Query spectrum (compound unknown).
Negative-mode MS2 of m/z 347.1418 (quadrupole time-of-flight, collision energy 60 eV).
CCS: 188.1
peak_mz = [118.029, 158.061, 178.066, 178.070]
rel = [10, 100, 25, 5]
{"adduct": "[M-H]-", "formula": "C18H21FN2O4", "smiles": "CC(CN(C(=O)c1cc(N2CCCC2=O)ccc1F)C1CC1)C(=O)O"}
